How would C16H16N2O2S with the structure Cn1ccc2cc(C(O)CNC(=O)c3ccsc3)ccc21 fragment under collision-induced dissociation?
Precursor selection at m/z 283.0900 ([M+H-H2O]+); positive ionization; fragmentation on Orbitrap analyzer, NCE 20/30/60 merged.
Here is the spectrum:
110.9896 (999), 283.0900 (187), 156.0805 (81), 266.0635 (78), 152.0162 (48), 240.0842 (39), 185.0709 (31), 254.0635 (27)
